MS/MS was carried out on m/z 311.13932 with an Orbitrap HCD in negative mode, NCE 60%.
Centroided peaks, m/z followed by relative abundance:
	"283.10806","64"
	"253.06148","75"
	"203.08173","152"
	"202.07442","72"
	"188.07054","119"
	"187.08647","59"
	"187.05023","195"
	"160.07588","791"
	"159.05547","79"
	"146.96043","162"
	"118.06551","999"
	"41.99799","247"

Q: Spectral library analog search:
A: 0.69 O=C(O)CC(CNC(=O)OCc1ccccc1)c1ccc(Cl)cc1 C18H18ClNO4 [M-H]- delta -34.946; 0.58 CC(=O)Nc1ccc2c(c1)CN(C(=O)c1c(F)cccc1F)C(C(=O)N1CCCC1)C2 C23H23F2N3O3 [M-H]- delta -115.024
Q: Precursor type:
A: [M-H]-
Q: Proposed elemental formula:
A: C18H20N2O3
Q: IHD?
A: 10
Q: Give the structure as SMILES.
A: CC(=O)Nc1ccc(C2(C(=O)NCc3ccco3)CCC2)cc1
Q: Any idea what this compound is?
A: 1-(4-ACETAMIDOPHENYL)-N-[(FURAN-2-YL)METHYL]CYCLOBUTANE-1-CARBOXAMIDE
